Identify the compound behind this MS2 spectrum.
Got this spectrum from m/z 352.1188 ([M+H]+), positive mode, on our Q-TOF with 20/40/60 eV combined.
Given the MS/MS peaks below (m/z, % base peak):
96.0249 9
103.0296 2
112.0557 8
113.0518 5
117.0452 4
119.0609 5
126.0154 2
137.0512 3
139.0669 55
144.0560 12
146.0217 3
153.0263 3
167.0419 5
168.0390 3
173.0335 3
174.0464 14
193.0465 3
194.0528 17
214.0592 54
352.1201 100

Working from [M+H]+: M = 352.1188 - 1.0073 = 351.1115 Da.
Only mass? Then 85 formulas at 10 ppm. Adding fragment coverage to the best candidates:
C13H17N7O3S +0.5 ppm, 98%
C16H13F4N5 +2.3 ppm, 99%
C18H14FN5O2 -4.6 ppm, 99%
Candidate C16H13F4N5 preferred (+2.3 ppm, RDBE 11); candidates such as C18H14FN5O2 achieve the same coverage only with more heteroatom kinds.
With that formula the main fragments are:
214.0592 C9H7F3N3+, loss of C7H7FN2
194.0528 C9H6F2N3+, loss of C7H8F2N2
174.0464 C9H5FN3+, loss of C7H9F3N2
144.0560 C8H6N3+, loss of C8H8F4N2
139.0669 C7H8FN2+, loss of C9H6F3N3
113.0518 C5H6FN2+, loss of C11H8F3N3
96.0249 C5H3FN+, loss of C11H11F3N4
Fragment-to-structure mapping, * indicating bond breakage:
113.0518 *N(*)c1ncccc1F
96.0249 *c1ncccc1F
Match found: C16H13F4N5 / N#Cc1ccc(C(F)(F)F)nc1N1CCN(c2ncccc2F)CC1
